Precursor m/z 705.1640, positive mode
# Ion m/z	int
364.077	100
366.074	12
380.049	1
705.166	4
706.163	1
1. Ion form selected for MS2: [2M+Na]+
2. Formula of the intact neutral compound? C14H19N3O3S2
3. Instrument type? Bruker timsTOF Pro 2
4. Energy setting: 20 eV
5. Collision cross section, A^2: 250.5
